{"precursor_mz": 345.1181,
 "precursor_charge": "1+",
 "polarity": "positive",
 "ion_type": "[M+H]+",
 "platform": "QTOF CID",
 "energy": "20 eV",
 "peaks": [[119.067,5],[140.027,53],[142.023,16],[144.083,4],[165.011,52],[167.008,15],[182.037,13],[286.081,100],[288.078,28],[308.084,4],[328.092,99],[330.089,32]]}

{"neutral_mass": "344.1103", "formula": "C16H19ClF2N2O2", "precursor_ion": "C16H20ClF2N2O2+", "fragments": "328.092 C16H17ClF2NO2+; 308.084 C16H16ClFNO2+; 286.081 C14H15ClF2NO+; 182.037 C9H9ClNO+; 165.011 C9H6ClO+; 144.083 C7H11FNO+; 140.027 C7H7ClN+; 119.067 C6H9F2+", "smiles": "Clc1cccc(C(CC(N)=O)NC(=O)C2CCC(F)(F)CC2)c1"}
